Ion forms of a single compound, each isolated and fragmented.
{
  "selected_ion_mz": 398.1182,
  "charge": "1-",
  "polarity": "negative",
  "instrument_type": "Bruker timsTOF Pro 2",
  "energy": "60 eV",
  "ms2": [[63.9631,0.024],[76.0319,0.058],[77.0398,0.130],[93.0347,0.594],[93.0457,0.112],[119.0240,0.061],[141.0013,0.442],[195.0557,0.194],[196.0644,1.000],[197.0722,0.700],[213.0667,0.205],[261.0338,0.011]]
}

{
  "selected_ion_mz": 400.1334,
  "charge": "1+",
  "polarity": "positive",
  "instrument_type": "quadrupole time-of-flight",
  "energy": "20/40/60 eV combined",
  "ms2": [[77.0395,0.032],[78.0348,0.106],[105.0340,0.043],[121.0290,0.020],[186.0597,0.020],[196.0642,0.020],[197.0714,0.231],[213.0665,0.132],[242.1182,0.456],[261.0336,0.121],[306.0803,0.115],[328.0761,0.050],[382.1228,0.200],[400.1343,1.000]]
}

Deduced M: 399.1255 from 398.1182 as [M-H]-; 399.1261 from 400.1334 as [M+H]+.
Anyone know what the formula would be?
C20H21N3O4S
Peak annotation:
from the [M-H]- precursor, 197.0722 C12H9N2O-, 195.0557 C12H7N2O-, 141.0013 C6H5O2S-, 93.0347 C6H5O-, 77.0398 C6H5-
Candidate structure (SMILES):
O=C(Nc1ccccn1)c1ccc(S(=O)(=O)N2CC3CC4CC3C2C4O)cc1
